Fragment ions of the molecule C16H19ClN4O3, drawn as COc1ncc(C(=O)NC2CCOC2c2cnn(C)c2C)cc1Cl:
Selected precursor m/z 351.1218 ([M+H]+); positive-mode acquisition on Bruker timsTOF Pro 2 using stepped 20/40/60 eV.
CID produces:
strong (>30%): 170.0008 [C7H5ClNO2+] 255.0538 [C11H12ClN2O3+]
medium (5-30%): 164.1192 351.1224 [C16H20ClN4O3+] 142.0059 [C6H5ClNO+] 333.1117 [C16H18ClN4O2+] 114.0108 [C5H5ClN+] 126.9821
weak (<5%): 97.0764 [C5H9N2+] 128.9743 72.9845 165.1031 [C9H13N2O+] 109.0764 [C6H9N2+]
CCS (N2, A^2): 188.8
